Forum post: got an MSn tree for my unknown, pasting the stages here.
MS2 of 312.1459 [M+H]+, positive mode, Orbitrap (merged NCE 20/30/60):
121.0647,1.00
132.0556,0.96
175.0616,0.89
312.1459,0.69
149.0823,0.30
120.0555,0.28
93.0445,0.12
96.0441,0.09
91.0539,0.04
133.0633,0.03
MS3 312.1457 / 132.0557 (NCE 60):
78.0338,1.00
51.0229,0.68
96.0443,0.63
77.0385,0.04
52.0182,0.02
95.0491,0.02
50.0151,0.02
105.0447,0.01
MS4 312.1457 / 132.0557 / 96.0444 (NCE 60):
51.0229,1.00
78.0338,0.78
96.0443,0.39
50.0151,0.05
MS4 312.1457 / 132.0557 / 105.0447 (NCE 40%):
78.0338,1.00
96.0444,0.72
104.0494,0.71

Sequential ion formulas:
C16H18N5O2+, minus C9H12N2O2 gives C7H6N3+, minus CHN gives C6H5N2+
1. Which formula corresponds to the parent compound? C16H17N5O2
2. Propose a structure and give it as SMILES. COc1ccc(CNC(=O)NCc2nnc3ccccn23)cc1
